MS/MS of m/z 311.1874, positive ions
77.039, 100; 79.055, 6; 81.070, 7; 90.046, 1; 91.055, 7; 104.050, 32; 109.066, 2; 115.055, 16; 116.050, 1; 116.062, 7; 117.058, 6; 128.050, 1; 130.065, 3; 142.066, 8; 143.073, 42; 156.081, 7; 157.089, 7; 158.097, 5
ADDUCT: [M+H]+
FORMULA: C18H22N4O
FRAGMENTS: 104.050 C7H6N+; 91.055 C7H7+; 81.070 C6H9+; 79.055 C6H7+; 77.039 C6H5+
DIAGNOSTIC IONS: 77.039 = phenyl
RDBE: 10
SMILES: CC(C)(NC(=O)C1C2CCCC21)c1cn(-c2ccccc2)nn1
INSTRUMENT: Bruker timsTOF Pro 2
COLLISION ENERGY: 60 eV
CCS: 183.9
